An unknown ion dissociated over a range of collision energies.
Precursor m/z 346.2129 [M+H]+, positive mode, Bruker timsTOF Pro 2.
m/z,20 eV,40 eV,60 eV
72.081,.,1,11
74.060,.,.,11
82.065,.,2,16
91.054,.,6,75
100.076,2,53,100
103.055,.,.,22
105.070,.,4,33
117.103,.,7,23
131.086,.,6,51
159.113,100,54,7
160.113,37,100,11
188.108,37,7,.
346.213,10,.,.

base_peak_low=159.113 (C7H15N2O2+); base_peak_high=100.076 (C5H10NO+)
1. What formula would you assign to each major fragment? 188.108 C12H14NO+, 160.113 C11H14N+, 159.113 C7H15N2O2+, 131.086 C10H11+, 117.103 C5H13N2O+, 105.070 C8H9+, 103.055 C8H7+, 100.076 C5H10NO+
2. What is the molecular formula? C19H27N3O3
3. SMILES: CC(=O)NCC1CN(C(=O)C2(c3ccccc3)CCNCC2)CCO1
4. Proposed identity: N-{[4-(4-phenylpiperidine-4-carbonyl)morpholin-2-yl]methyl}acetamide
